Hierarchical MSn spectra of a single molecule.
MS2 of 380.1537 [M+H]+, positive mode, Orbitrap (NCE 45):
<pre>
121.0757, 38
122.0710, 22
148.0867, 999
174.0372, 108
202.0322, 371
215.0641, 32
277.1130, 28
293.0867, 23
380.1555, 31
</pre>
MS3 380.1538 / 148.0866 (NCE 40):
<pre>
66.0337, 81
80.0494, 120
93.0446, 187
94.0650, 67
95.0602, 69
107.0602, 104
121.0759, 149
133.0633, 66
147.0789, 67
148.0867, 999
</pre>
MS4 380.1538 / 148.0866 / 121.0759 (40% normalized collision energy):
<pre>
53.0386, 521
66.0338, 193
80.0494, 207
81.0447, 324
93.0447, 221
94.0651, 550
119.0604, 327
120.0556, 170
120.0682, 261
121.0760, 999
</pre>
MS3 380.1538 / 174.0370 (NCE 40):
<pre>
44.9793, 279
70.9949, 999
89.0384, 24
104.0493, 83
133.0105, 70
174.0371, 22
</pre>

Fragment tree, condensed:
C20H22N5OS+, minus C12H12N2OS gives C8H10N3+, minus CHN gives C7H9N2+
C20H22N5OS+, minus C10H14N4O gives C10H8NS+
1. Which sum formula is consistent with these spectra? C20H21N5OS
2. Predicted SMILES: Cc1ccc(N2CC(N(C)C(=O)c3sc(-c4ccccc4)nc3C)C2)nn1
